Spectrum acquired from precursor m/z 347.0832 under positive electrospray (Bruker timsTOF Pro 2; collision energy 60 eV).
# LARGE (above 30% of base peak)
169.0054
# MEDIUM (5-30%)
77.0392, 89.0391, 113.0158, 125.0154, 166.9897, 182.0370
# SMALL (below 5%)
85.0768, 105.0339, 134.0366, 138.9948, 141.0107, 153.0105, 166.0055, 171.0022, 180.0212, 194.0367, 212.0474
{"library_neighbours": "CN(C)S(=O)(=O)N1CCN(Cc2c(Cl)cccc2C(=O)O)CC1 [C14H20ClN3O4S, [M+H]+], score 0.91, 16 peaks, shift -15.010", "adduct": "[M+H]+", "formula": "C14H19ClN2O4S", "precursor_ion": "C14H20ClN2O4S+", "fragments": "169.0054 C8H6ClO2+, 125.0154 C7H6Cl+, 113.0158 C6H6Cl+, 89.0391 C7H5+, 77.0392 C6H5+", "groups": "carboxylic acid; tertiary amine; sulfonamide; benzene ring; piperazine; aryl chloride", "smiles": "CC1CN(Cc2c(Cl)cccc2C(=O)O)CCN1S(C)(=O)=O"}
